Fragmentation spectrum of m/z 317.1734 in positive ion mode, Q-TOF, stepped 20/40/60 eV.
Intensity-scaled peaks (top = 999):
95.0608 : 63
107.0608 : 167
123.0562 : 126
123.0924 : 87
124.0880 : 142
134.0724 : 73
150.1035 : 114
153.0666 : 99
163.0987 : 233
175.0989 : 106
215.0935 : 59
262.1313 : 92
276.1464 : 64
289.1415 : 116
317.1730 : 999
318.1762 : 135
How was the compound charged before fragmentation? [M+H]+. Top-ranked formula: C15H20N6O2. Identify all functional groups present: imidazole; pyrazole; pyrimidine. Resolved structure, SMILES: n1c(-n2nc(C)cc2C)n(CC)c2c(=O)n(CC)c(=O)n(C)c12. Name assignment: 8-(3,5-dimethyl-1H-pyrazol-1-yl)-1,7-diethyl-3-methyl-2,3,6,7-tetrahydro-1H-purine-2,6-dione.
